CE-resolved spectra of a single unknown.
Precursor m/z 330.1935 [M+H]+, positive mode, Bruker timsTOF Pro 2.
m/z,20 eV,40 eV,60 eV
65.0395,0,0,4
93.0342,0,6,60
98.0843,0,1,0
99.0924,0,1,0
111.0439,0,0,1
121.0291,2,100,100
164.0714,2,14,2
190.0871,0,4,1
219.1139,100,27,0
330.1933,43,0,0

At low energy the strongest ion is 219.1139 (C12H15N2O2+), but at high energy 121.0291 (C7H5O2+) outgrows it.
Base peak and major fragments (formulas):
219.1139 C12H15N2O2+; 164.0714 C9H10NO2+; 121.0291 C7H5O2+; 93.0342 C6H5O+
Empirical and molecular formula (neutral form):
C17H23N5O2
Annotated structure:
CCn1c(C)nnc1CN1CCN(C(=O)c2cccc(O)c2)CC1
Which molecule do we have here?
3-{4-[(4-ethyl-5-methyl-4H-1,2,4-triazol-3-yl)methyl]piperazine-1-carbonyl}phenol
